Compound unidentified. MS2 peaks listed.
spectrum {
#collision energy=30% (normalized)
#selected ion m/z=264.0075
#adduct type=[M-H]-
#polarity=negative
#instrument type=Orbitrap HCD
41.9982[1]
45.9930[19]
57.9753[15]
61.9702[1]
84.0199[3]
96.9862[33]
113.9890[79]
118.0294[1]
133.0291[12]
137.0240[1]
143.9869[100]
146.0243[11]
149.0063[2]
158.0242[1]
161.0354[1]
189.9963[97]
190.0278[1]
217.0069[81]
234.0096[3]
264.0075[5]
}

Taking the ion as [M-H]-, the neutral mass is 264.0075 + 1.0073 = 265.0148 Da.
Candidates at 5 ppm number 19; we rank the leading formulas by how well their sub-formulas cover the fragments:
C10H7N3O4S -3.6 ppm, 100%
C5H7F4N3O3S +1.3 ppm, 57%
C7H11ClF3NO2S -1.3 ppm, 51%
C9H9ClFNO5 -2.1 ppm, 50%
Fragment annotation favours C10H7N3O4S, with a -3.6 ppm error and RDBE of 9.
Taking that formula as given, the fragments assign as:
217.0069 C10H5N2O2S-, loss of HNO2
143.9869 C3H2N3O2S-, loss of C7H4O2
113.9890 C3H2N2OS-, loss of C7H4NO3
96.9862 C3HN2S-, loss of C7H5NO4
45.9930 NO2-, loss of C10H6N2O2S
Bond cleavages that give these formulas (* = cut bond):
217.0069 *c1cnc(NC(=O)c2ccccc2O)s1
143.9869 *Nc1ncc([N+](=O)[O-])s1
113.9890 *c1ncc([N+](*)=O)s1
96.9862 *Nc1ncc(*)s1
What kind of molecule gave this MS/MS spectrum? Benzenoids > Benzene and substituted derivatives > Benzoic acids and derivatives
Assigned: Tizoxanide / C10H7N3O4S / c1ccc(O)c(C(=O)Nc2ncc([N+](=O)[O-])s2)c1
